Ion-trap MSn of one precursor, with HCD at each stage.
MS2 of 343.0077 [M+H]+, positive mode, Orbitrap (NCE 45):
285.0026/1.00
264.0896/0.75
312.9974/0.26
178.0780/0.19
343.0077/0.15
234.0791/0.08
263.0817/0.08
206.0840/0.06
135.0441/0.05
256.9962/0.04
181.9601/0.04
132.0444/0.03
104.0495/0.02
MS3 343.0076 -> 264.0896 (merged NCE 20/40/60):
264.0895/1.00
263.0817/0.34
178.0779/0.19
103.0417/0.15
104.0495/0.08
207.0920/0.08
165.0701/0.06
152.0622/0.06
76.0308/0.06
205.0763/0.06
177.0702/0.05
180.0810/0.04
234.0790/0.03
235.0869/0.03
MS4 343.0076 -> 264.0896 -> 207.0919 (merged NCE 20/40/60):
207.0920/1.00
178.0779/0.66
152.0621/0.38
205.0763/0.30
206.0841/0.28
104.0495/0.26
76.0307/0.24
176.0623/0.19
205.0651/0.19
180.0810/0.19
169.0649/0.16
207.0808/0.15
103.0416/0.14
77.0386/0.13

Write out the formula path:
C16H12BrN2O2+ -(Br)-> C16H12N2O2+ -(C2HO2)-> C14H11N2+
Formula	C16H11BrN2O2
Smiles	Brc1cccc(-c2cc(-c3ccc4c(c3)OCO4)[nH]n2)c1
